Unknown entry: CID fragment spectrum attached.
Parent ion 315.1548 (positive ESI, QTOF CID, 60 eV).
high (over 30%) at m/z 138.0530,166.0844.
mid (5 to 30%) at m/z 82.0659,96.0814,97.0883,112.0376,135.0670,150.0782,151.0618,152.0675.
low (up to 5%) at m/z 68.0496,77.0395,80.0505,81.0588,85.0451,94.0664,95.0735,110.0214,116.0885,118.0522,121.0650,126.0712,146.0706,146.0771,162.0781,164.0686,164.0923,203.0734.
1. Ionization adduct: [M+H]+
2. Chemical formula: C13H17F3N6
3. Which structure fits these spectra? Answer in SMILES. Cc1nnc2ccc(NC3CCC(C(F)(F)F)N(C)C3)nn12
4. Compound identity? 1-methyl-N-{3-methyl-[1,2,4]triazolo[4,3-b]pyridazin-6-yl}-6-(trifluoromethyl)piperidin-3-amine
